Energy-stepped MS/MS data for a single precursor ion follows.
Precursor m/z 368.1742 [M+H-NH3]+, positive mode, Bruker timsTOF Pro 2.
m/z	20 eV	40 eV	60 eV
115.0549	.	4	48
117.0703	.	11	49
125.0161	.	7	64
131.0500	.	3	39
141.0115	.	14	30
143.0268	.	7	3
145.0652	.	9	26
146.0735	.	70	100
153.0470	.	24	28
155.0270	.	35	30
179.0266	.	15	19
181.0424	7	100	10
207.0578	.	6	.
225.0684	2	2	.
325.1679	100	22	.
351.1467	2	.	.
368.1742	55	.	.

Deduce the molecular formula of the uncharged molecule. C24H24N4O. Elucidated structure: Oc1ccc(N2CCN(Cc3c(-c4ccccc4)nc4ccccn34)CC2)cc1. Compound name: 4-[4-({2-phenylimidazo[1,2-a]pyridin-3-yl}methyl)piperazin-1-yl]phenol.
